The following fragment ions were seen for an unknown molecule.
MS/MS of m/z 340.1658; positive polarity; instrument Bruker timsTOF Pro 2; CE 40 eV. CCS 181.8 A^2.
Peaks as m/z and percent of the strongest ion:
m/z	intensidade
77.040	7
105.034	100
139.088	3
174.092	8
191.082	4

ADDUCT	[M+H]+
FORMULA	C19H21N3O3
SMILES	COc1ccnc(N(C)C(=O)C2CCCN2C(=O)c2ccccc2)c1
